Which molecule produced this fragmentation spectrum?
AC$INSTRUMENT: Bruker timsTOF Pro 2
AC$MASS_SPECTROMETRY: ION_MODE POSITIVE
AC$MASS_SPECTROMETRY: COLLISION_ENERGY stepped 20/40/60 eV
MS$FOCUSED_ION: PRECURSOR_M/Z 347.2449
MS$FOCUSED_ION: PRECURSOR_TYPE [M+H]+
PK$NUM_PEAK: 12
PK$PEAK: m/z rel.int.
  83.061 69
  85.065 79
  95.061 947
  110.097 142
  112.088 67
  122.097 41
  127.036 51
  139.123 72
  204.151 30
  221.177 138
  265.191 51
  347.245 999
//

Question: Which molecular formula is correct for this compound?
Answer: C19H30N4O2
Question: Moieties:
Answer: amide, secondary amine, piperidine, imidazole
Question: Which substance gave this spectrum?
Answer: N-{6-azaspiro[2.5]octan-1-yl}-N-[(1-methyl-1H-imidazol-2-yl)methyl]-2-(oxan-2-yl)acetamide
Question: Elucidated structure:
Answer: Cn1ccnc1CN(C(=O)CC1CCCCO1)C1CC12CCNCC2
